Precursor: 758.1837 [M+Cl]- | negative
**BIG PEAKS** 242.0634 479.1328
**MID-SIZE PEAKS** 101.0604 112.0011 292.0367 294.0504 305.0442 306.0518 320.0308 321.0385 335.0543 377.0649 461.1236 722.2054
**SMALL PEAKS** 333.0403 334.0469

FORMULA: C34H36F3NO13
PRECURSOR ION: C34H36ClF3NO13-
SMILES: O(C)c1cccc2c1C(=O)c1c(O)c3c(c(O)c1C2=O)CC(O)(C(=O)COC(=O)CCCC)CC3OC1CC(NC(=O)C(F)(F)F)C(O)C(C)O1
NAME: Valrubicin
INSTRUMENT: Orbitrap ID-X
COLLISION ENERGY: NCE 15/20/60 merged
